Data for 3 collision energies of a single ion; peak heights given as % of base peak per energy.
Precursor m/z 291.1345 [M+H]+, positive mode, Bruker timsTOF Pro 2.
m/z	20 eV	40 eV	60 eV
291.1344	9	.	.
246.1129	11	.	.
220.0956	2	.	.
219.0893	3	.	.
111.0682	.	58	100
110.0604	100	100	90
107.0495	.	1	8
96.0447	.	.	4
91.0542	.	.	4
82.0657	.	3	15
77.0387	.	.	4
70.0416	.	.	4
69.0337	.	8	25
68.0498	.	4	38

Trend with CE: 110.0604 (C6H8NO+) dominant early, 111.0682 (C6H9NO+) dominant late.
formula	C15H18N2O4
name	2-{4-[(4,5-dimethyl-1,3-oxazol-2-yl)methoxy]phenoxy}propanamide
smiles	c1cc(OCc2nc(C)c(C)o2)ccc1OC(C)C(N)=O
